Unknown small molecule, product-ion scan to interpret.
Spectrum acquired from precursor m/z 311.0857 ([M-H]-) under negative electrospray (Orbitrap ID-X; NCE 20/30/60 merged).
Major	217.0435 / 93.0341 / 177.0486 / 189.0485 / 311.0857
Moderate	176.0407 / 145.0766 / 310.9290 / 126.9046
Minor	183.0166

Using [M-H]-, the arithmetic 311.0857 + 1.0073 gives 312.0930 Da for M.
Elemental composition C17H16N2O2S (-0.9 ppm, RDBE 11), picked from 29 formulas within 5 ppm.
Fragment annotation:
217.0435 C11H9N2OS-, loss of C6H6O
189.0485 C10H9N2S-, loss of C7H6O2
177.0486 C9H9N2S-, loss of C8H6O2
176.0407 C9H8N2S-, loss of C8H7O2
145.0766 C9H9N2-, loss of C8H6O2S
93.0341 C6H5O-, loss of C11H10N2OS
Explained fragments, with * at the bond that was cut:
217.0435 *C(=O)CSc1nc2cc(C)c(C)cc2[nH]1
189.0485 *CSc1nc2cc(C)c(C)cc2[nH]1
177.0486 *Sc1nc2cc(C)c(C)cc2[nH]1
176.0407 *Sc1nc2cc(C)c(C)cc2[nH]1
The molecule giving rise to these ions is Cc1cc2nc(SCC(=O)c3ccc(O)cc3)[nH]c2cc1C (C17H16N2O2S).
